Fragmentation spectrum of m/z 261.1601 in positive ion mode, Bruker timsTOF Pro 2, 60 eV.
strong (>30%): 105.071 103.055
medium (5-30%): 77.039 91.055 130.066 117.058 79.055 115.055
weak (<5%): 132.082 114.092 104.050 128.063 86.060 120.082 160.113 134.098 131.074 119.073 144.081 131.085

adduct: [M+H]+
candidate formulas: C15H20N2O2 (+1.3 ppm), C10H21ClN6 (+4.6 ppm), C13H25O3P (-5.0 ppm), C10H20F4N2O (+6.3 ppm); 8 CHNOPSFCl formulas within 10 ppm
formula: C15H20N2O2
fragments: 105.071 C8H9+, 103.055 C8H7+, 77.039 C6H5+
smiles: CCC(=O)N1CCCNC(=O)C1Cc1ccccc1
